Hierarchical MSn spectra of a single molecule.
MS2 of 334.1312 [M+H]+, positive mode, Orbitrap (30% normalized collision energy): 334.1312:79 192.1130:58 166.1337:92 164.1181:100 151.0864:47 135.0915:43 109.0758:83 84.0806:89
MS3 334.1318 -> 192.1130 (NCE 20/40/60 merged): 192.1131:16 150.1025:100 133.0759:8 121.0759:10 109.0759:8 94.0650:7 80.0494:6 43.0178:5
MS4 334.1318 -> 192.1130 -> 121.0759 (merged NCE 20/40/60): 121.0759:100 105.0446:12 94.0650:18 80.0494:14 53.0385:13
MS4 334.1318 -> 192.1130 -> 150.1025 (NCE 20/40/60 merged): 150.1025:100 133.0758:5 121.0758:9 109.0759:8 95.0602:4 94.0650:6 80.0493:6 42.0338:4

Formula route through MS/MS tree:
C17H21ClN3O2+ -(C7H7ClO)-> C10H14N3O+ -(C3H5NO)-> C7H9N2+
C17H21ClN3O2+ -(C7H7ClO)-> C10H14N3O+ -(C2H2O)-> C8H12N3+
- Formula: C17H20ClN3O2
- Any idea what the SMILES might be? C1CC(c2cnn(C)c2)CCN1C(=O)COc1ccccc1Cl
- Name: 2-(2-chlorophenoxy)-1-[4-(1-methyl-1H-pyrazol-4-yl)piperidin-1-yl]ethan-1-one
